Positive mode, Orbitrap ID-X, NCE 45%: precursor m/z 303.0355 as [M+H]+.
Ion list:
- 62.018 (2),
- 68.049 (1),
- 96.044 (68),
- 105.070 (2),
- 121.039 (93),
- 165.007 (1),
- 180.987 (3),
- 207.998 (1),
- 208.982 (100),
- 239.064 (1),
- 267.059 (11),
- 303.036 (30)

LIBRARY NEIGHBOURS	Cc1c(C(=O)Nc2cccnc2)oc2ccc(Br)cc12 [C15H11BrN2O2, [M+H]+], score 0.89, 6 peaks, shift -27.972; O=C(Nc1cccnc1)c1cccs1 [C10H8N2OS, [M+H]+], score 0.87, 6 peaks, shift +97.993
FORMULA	C15H11ClN2OS
FRAGMENTS	267.059 C15H11N2OS+; 208.982 C10H6ClOS+; 121.039 C6H5N2O+
SMILES	C(=O)(Nc1cccnc1)c1sc2cc(C)ccc2c1Cl
NAME	3-chloro-6-methyl-N-(3-pyridinyl)-1-benzothiophene-2-carboxamide
